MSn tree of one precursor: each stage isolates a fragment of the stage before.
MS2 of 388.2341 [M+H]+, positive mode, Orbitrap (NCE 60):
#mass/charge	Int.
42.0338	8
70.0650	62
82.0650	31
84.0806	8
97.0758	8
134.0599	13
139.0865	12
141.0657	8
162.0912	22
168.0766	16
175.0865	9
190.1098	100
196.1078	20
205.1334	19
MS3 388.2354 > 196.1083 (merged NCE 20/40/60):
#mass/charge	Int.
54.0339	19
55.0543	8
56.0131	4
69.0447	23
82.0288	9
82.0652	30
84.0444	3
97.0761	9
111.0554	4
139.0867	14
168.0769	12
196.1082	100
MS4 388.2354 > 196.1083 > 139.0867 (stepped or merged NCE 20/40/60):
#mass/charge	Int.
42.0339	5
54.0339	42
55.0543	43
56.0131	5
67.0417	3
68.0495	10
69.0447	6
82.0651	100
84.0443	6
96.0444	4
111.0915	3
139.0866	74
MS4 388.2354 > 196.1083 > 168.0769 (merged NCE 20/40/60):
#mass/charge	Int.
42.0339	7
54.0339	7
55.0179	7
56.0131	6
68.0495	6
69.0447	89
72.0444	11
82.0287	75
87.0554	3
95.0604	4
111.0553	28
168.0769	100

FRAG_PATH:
C20H30N5O3+ -(C11H16N2O)-> C9H14N3O2+ -(C2H3NO)-> C7H11N2O+
C20H30N5O3+ -(C11H16N2O)-> C9H14N3O2+ -(C2H4)-> C7H10N3O2+
What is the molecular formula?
C20H29N5O3
Chemical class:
Organoheterocyclic compounds > Diazinanes > Piperazines
Structure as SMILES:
COc1ccccc1N1CCN(CCCNc2cc(=O)n(C)c(=O)n2C)CC1
Which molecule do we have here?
urapidil
